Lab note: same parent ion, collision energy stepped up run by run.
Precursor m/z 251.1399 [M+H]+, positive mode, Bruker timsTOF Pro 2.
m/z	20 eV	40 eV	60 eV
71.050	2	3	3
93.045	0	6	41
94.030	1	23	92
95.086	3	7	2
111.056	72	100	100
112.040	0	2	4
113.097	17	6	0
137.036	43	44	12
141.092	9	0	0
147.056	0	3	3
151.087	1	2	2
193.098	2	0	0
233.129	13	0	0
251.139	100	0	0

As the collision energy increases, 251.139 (C13H19N2O3+) gives way to 111.056 (C5H7N2O+) as the dominant ion.
fragments	233.129 C13H17N2O2+, 137.036 C6H5N2O2+, 113.097 C7H13O+, 111.056 C5H7N2O+, 94.030 C5H4NO+, 93.045 C5H5N2+
formula	C13H18N2O3
smiles	CCC1OCCCC1C(=O)Nc1ncccc1O
name	2-ethyl-N-(3-hydroxypyridin-2-yl)oxane-3-carboxamide
